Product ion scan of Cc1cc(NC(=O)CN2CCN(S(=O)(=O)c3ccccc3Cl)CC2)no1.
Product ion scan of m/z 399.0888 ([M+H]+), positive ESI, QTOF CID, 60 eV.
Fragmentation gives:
[68.050,0.13] [C4H6N+], [70.065,0.23] [C4H8N+], [71.073,0.02] [C4H9N+], [80.050,0.03] [C5H6N+], [82.053,0.10] [C4H6N2+], [83.060,0.33] [C4H7N2+], [85.076,0.07] [C4H9N2+], [96.068,0.03] [C5H8N2+], [97.076,1.00] [C5H9N2+], [99.092,0.45] [C5H11N2+], [111.000,0.12] [C6H4Cl+], [111.055,0.03] [C5H7N2O+], [125.016,0.03] [C7H6Cl+], [174.962,0.03] [C6H4ClO2S+], [273.047,0.17] [C11H14ClN2O2S+]
